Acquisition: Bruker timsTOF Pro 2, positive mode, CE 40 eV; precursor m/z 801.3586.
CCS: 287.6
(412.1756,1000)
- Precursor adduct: [2M+Na]+
- Elemental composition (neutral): C22H23N5O2
